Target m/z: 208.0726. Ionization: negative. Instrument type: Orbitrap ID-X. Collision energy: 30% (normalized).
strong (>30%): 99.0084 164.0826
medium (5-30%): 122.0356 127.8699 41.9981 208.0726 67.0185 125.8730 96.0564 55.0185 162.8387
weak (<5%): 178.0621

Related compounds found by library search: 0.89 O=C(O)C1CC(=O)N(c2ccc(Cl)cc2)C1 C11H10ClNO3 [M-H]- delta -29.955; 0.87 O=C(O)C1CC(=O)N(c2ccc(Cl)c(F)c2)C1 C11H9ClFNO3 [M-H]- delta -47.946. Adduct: [M-H]-. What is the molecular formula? C9H11N3O3. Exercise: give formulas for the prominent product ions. 178.0621 C8H8N3O2-; 164.0826 C8H10N3O-; 122.0356 C5H4N3O-; 99.0084 C4H3O3-; 96.0564 C4H6N3-; 67.0185 C4H3O-; 55.0185 C3H3O-; 41.9981 CNO-. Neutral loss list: CH2O (formaldehyde) to 178.0621, CO2 (carbon dioxide) to 164.0826. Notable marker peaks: 41.9981 = cyanate. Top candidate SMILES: Cn1ccc(N2CC(C(=O)O)CC2=O)n1.
